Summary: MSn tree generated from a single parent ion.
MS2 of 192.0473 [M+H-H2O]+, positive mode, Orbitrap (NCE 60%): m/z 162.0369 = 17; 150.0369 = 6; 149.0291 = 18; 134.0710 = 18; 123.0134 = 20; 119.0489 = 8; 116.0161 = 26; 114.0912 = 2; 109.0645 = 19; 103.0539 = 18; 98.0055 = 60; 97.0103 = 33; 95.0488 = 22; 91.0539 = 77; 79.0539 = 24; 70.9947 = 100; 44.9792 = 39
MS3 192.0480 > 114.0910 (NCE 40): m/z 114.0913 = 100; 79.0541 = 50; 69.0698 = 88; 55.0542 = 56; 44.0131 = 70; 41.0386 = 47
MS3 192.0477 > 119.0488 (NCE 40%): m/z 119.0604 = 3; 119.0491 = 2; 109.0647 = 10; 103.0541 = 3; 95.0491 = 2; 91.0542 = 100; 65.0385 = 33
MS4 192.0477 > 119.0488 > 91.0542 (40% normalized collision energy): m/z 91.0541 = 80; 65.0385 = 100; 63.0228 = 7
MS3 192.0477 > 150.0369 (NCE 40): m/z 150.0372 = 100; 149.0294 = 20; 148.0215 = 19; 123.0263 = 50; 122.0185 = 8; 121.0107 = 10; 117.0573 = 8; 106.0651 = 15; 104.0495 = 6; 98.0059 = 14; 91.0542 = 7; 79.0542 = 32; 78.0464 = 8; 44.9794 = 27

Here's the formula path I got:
C10H10NOS+ -(C2H2O)-> C8H8NS+
Question: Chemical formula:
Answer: C10H11NO2S
Question: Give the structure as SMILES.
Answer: C1(C(=O)O)C2CCC1(c1cscn1)C2
